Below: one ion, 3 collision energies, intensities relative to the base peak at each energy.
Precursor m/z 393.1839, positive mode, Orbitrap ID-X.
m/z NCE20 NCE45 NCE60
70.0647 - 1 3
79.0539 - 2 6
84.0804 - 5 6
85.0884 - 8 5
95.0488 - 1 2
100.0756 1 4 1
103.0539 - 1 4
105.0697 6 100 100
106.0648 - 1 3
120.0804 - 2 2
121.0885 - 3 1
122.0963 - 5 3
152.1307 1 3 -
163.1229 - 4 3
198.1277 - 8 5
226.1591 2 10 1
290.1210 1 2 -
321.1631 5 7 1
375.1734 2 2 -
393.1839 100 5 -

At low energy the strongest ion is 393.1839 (C20H29N2O4S+), but at high energy 105.0697 (C8H9+) outgrows it.
In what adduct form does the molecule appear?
[M+H]+
Composition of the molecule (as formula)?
C20H28N2O4S
Assigned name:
4',6'-dimethyl-8-(2-phenylethanesulfonyl)-8-azaspiro[bicyclo[3.2.1]octane-3,2'-morpholin]-5'-one
Structure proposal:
C12CCC(CC3(C1)CN(C)C(=O)C(C)O3)N2S(=O)(=O)CCc1ccccc1
